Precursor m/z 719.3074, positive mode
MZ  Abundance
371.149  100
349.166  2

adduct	[2M+Na]+
formula	C20H20N4O2
instrument	Bruker timsTOF Pro 2
collision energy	40 eV
ccs	265.3
